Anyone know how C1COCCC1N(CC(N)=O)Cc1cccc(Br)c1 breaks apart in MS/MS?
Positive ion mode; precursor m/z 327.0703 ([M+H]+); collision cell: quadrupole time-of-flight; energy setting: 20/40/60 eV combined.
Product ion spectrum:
tall: [168.9654 [C7H6Br+]]
medium: [89.0394 [C7H5+]	90.0469 [C7H6+]	197.9921 [C8H9BrN+]	243.0132 [C9H12BrN2O+]	255.0134 [C10H12BrN2O+]	282.0496 [C13H17BrNO+]	327.0710 [C14H20BrN2O2+]]
CCS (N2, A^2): 167.4
